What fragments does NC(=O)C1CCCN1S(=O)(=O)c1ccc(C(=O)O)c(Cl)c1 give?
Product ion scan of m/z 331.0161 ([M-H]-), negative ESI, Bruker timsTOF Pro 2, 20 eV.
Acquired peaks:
strong (>30%): 223.065
medium (5-30%): 126.012 174.962 [C6H4ClO2S-]
